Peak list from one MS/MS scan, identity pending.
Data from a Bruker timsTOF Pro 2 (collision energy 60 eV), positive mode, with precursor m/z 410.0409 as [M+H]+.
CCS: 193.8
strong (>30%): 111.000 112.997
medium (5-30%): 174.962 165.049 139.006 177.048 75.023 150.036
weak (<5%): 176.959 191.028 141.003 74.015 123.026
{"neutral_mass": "409.0322", "fragments": "177.048 C9H9N2S+, 174.962 C6H4ClO2S+, 165.049 C8H9N2S+, 111.000 C6H4Cl+, 75.023 C6H3+", "formula": "C17H16ClN3O3S2", "rdbe": "11", "groups": "amide; sulfonamide; benzene ring; thiazole; aryl chloride", "smiles": "Cc1cccc2sc(NC(=O)CN(C)S(=O)(=O)c3ccc(Cl)cc3)nc12"}
